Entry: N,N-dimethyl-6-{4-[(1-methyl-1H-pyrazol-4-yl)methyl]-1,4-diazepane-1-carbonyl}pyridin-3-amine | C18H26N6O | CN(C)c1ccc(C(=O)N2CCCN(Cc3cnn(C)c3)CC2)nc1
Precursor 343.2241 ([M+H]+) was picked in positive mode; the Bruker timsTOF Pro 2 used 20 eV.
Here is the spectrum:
mz  Rel. Int. %  Annotation
343.225  100  C18H27N6O+
261.172  10  C14H21N4O+
247.156  34  C13H19N4O+
217.145  3  C12H17N4+
206.130  5  C11H16N3O+
192.114  4  C10H14N3O+
149.072  6  C8H9N2O+
95.061  70  C5H7N2+
Ion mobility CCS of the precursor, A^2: 183.2
